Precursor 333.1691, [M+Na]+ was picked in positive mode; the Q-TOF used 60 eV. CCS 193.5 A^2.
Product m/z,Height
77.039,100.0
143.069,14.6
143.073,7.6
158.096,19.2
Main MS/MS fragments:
143.069 C8H10NNa+, 77.039 C6H5+
Structurally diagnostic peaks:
77.039 = phenyl
Deduce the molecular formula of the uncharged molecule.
C18H22N4O
Groups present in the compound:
amide; benzene ring
Putative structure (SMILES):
C1CCC2C1C2C(=O)NC(C)(C)c1cn(-c2ccccc2)nn1
